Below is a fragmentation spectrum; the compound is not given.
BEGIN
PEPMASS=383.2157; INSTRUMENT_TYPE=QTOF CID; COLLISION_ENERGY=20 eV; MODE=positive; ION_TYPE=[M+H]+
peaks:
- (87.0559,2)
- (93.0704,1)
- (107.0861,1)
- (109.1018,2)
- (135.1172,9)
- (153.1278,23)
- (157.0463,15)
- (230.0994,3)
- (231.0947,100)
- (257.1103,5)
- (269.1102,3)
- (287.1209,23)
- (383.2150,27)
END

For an [M+H]+ ion, the uncharged species has mass 383.2157 - 1.0073 = 382.2084 Da.
Of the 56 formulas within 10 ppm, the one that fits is C20H28F2N2O3 (+4.2 ppm, RDBE 7).
Working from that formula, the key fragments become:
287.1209 C13H17F2N2O3+, loss of C7H12
269.1102 C13H15F2N2O2+, loss of C7H14O
257.1103 C12H15F2N2O2+, loss of C8H14O
231.0947 C10H13F2N2O2+, loss of C10H16O
157.0463 C8H7F2O+, loss of C12H22N2O2
153.1278 C10H17O+, loss of C10H12F2N2O2
135.1172 C10H15+, loss of C10H14F2N2O3
Fragment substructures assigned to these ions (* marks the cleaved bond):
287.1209 *OCCC(*)NC(=O)N(C)Cc1ccc(OC(F)F)cc1
231.0947 *NC(=O)N(C)Cc1ccc(OC(F)F)cc1
157.0463 *Cc1ccc(OC(F)F)cc1
153.1278 *C1CCOC2(CCCCC2)C1
Spectrum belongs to 3-{[4-(difluoromethoxy)phenyl]methyl}-3-methyl-1-{1-oxaspiro[5.5]undecan-4-yl}urea (C20H28F2N2O3); structure given as CN(Cc1ccc(OC(F)F)cc1)C(=O)NC1CCOC2(CCCCC2)C1.
